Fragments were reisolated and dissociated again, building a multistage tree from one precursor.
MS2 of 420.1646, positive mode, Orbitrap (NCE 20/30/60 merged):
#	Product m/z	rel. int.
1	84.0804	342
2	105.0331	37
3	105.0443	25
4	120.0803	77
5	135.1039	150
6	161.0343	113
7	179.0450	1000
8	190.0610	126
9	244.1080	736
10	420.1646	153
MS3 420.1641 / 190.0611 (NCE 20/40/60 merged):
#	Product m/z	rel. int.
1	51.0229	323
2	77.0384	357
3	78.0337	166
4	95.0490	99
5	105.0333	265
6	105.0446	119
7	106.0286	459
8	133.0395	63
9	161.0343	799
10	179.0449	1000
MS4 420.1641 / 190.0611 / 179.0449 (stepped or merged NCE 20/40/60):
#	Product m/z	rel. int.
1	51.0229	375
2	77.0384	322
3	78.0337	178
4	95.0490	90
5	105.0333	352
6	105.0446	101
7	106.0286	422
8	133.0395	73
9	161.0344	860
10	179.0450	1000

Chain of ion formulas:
C20H21F3N5O2+, minus C11H13F3N2 gives C9H8N3O2+
1. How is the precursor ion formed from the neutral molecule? [M+H]+
2. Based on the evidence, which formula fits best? C20H20F3N5O2
3. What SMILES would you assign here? n1[nH]c(-c2ccco2)cc1C(=O)N1CCCC(N(C)c2ncccc2C(F)(F)F)C1
